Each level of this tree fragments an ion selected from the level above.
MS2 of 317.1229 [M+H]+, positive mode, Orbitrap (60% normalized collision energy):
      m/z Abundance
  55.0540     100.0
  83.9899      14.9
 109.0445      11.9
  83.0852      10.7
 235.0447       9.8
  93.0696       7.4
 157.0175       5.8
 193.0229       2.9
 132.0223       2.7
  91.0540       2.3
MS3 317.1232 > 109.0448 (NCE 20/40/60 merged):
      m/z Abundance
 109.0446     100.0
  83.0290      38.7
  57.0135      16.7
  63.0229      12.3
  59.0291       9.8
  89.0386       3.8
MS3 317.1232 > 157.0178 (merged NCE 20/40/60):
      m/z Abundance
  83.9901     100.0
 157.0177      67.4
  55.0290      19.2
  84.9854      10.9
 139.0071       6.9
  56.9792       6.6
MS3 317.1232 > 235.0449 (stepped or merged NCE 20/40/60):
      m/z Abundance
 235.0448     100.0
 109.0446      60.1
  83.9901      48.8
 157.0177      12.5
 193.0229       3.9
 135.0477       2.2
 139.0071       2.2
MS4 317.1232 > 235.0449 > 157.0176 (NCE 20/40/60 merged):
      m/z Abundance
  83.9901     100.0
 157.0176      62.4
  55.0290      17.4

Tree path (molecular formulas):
C16H18FN4S+ -(C9H12N4S)-> C7H6F+
C16H18FN4S+ -(C6H10)-> C10H8FN4S+
FORMULA	C16H17FN4S
SMILES	C1(c2nn3c(Cc4ccc(F)cc4)nnc3s2)CCCCC1
